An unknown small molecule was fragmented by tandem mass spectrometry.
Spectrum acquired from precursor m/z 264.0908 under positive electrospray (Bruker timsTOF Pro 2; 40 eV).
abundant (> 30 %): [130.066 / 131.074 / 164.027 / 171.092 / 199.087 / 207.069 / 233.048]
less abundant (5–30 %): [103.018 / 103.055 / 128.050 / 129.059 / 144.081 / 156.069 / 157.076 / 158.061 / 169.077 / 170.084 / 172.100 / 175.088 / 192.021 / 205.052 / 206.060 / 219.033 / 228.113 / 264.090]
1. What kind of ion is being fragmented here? [M+H]+
2. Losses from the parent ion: CH5N (methylamine) to 233.048; ClH (hydrogen chloride) to 228.113
3. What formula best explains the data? C13H14ClN3O
4. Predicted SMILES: CNC(=O)c1ccc(-n2nc(C)c(Cl)c2C)cc1
